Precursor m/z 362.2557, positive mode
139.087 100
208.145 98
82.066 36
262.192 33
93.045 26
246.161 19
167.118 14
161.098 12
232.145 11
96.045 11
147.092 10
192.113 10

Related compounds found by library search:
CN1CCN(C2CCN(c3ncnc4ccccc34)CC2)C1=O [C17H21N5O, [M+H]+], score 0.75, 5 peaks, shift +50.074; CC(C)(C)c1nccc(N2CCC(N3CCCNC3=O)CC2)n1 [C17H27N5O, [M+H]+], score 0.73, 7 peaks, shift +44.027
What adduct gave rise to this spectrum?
[M+H]+
Predicted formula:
C19H31N5O2
Composition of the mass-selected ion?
C19H32N5O2+
Which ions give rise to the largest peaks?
262.192 C15H24N3O+, 208.145 C11H18N3O+, 139.087 C7H11N2O+, 93.045 C5H5N2+, 82.066 C5H8N+
Proposed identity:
1-{1-[2-tert-butyl-6-(methoxymethyl)pyrimidin-4-yl]piperidin-4-yl}-1,3-diazinan-2-one
Compound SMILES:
COCc1cc(N2CCC(N3CCCNC3=O)CC2)nc(C(C)(C)C)n1
Instrument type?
Bruker timsTOF Pro 2
CE:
60 eV
Collision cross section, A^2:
194.8
